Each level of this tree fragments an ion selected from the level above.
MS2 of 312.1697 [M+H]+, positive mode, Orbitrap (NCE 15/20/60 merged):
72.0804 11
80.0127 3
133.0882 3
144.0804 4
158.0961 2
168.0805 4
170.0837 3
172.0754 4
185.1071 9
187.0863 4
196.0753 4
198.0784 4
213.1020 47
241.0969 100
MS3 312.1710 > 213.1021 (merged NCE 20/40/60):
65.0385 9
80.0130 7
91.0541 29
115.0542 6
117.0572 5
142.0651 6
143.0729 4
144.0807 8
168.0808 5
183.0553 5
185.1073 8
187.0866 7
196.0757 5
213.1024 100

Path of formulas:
C18H22N3O2+ -(C5H9NO)-> C13H13N2O+
Molecular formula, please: C18H21N3O2. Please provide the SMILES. Cc1ccc(-c2ccc(=O)n(C(C)C(=O)N3CCCC3)n2)cc1.
